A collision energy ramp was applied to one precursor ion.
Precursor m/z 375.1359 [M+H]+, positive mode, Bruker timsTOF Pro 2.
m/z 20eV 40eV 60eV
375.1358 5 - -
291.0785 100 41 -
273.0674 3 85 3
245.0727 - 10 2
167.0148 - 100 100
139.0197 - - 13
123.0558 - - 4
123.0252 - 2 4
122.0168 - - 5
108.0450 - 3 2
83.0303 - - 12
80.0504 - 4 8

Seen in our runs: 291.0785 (C14H12FN2O4+) tops the low-energy scan, 167.0148 (C8H4FO3+) tops the high-energy scan.
Fragments: 291.0785 C14H12FN2O4+; 273.0674 C14H10FN2O3+; 245.0727 C13H10FN2O2+; 167.0148 C8H4FO3+; 139.0197 C7H4FO2+
Formula: C19H19FN2O5
Smiles: O=C(O)c1ccc(C(=O)NCc2ccnc(OC3CCOCC3)c2)c(F)c1
